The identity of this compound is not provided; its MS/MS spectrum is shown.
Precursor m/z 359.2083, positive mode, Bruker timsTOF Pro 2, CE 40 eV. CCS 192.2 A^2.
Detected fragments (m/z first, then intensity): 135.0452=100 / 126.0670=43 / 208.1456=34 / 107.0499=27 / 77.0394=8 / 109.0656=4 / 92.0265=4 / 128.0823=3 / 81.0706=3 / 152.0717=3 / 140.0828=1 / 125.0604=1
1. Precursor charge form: [M+H]+
2. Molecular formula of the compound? C19H26N4O3
3. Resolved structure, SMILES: N(C(=O)c1cccc(OC)c1)C1CCCCC1Cc1nn(C)c(=O)n1C
4. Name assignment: N-[(1R,2R)-2-[(1,4-dimethyl-5-oxo-4,5-dihydro-1H-1,2,4-triazol-3-yl)methyl]cyclohexyl]-3-methoxybenzamide
